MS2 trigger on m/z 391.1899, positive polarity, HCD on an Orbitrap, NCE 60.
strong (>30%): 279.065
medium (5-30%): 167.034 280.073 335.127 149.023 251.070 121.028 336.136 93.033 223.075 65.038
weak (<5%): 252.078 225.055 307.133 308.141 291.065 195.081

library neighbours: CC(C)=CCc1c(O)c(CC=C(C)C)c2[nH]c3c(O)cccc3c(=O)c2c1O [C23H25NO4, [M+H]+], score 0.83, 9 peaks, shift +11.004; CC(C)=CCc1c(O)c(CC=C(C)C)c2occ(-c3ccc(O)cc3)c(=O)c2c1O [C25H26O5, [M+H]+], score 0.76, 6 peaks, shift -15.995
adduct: [M+H]+
formula: C25H26O4
neutral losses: C4H8 (butene) to 335.127
class: Phenylpropanoids and polyketides / Flavonoids
smiles: CC(C)=CCc1cc(-c2cc(=O)c3cc(CC=C(C)C)c(O)cc3o2)ccc1O
name: Licoflavone B
